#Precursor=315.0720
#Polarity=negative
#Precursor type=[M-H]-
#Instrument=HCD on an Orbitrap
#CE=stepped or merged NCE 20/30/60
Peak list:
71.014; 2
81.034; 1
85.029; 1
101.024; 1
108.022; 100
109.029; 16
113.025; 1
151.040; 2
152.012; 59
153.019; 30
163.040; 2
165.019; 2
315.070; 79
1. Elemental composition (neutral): C13H16O9
2. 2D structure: Oc1ccc(OC2OC(CO)C(O)C(O)C2O)cc1C(=O)O
